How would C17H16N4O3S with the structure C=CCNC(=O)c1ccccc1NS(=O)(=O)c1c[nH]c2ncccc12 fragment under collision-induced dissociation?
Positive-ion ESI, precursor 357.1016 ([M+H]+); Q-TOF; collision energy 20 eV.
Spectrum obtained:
strong (>30%): 181.0071 239.0490 177.1031 236.0826 119.0610 120.0450
medium (5-30%): 300.0441 159.0924 133.0402 274.0657
weak (<5%): 357.1027 176.0956 156.0118 175.0876
